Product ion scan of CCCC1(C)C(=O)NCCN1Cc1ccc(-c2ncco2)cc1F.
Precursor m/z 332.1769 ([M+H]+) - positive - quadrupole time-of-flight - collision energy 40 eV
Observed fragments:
176.0513; 1.00 <C10H7FNO+> / 148.0561; 0.35 <C9H7FN+> / 140.1078; 0.02 <C8H14NO+> / 121.0454; 0.03 <C8H6F+> / 101.0393; 0.03
